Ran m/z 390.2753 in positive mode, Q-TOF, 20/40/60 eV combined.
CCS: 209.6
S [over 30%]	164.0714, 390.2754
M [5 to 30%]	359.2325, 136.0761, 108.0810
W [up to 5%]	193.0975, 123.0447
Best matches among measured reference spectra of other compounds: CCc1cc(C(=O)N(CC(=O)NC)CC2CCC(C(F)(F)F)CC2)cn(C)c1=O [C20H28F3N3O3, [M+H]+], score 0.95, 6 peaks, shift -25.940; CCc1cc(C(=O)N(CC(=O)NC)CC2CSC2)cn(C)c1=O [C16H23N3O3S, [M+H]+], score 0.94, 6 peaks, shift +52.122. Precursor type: [M+H]+. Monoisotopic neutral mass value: 389.2678. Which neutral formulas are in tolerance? C22H35N3O3 (+0.5 ppm), C15H32FN9O2 (+4.4 ppm), C20H32FN7 (-5.9 ppm); 22 CHNOPSFCl formulas within 10 ppm. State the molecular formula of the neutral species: C22H35N3O3. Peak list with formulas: 359.2325 C21H31N2O3+; 193.0975 C10H13N2O2+; 164.0714 C9H10NO2+; 136.0761 C8H10NO+; 108.0810 C7H10N+. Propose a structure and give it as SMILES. CCc1cc(C(=O)N(CC(=O)NC)CC2CCC(C(C)C)CC2)cn(C)c1=O.
